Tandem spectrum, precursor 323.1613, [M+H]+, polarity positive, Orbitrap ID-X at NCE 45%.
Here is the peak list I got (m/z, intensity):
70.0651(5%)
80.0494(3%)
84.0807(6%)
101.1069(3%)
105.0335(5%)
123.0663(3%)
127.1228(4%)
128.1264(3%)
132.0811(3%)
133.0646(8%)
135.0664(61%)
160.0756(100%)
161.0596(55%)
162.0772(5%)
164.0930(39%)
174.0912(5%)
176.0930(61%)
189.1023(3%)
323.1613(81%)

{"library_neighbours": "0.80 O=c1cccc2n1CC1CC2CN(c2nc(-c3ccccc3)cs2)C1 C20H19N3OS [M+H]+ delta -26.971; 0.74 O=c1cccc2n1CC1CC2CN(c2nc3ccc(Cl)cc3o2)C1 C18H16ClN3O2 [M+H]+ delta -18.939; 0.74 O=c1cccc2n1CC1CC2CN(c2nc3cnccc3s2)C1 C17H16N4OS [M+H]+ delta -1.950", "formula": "C17H18N6O", "fragments": "176.0930 C8H10N5+, 174.0912 C11H12NO+, 164.0930 C7H10N5+, 160.0756 C10H10NO+, 135.0664 C6H7N4+, 133.0646 C9H9O+, 105.0335 C7H5O+, 84.0807 C5H10N+", "smiles": "Cc1nnc2c(N3CC4CC(C3)c3cccc(=O)n3C4)nccn12"}
